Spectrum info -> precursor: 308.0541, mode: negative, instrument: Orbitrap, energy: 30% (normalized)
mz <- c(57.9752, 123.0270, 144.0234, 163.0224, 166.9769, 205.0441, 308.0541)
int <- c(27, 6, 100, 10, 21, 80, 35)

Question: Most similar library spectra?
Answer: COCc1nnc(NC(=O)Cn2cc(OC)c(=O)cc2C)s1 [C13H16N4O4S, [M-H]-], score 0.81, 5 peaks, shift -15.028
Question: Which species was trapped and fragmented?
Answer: [M-H]-
Question: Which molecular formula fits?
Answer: C13H15N3O2S2
Question: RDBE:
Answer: 8
Question: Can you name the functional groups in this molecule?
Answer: amide, methoxy, thioether, benzene ring
Question: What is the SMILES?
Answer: S(CC(=O)Nc1nnc(COC)s1)c1ccc(C)cc1
Question: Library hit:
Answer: N-(5-Methoxymethyl-[1,3,4]thiadiazol-2-yl)-2-p-tolylsulfanyl-acetamide
